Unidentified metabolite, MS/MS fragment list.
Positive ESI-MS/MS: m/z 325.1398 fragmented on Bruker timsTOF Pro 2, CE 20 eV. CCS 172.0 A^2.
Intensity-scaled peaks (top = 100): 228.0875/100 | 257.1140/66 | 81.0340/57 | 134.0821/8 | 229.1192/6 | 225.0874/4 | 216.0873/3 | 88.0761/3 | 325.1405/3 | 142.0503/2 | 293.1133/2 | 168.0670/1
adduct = [M+H]+
formula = C15H20N2O6
groups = carboxylic acid; amide; lactam; methoxy; furan
smiles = COCCN(CC(=O)O)C(=O)C1CC(=O)N(Cc2ccco2)C1
name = 2-(1-{1-[(furan-2-yl)methyl]-5-oxopyrrolidin-3-yl}-N-(2-methoxyethyl)formamido)acetic acid
